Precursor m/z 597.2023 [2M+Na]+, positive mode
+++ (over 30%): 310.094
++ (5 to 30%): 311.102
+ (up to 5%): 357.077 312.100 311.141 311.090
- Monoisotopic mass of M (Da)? 287.1059
- Assigned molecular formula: C18H13N3O
- Degrees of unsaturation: 14
- Which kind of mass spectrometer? Bruker timsTOF Pro 2
- Which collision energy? 20 eV
- Collision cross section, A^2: 242.2
